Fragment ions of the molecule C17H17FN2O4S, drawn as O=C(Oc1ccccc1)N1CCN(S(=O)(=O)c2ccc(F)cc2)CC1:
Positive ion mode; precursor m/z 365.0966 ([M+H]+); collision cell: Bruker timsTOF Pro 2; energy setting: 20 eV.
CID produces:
271.0550 100 C11H12FN2O3S+
158.9912 10 C6H4FO2S+
273.0509 6
127.0503 3 C5H7N2O2+
CCS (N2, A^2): 179.7
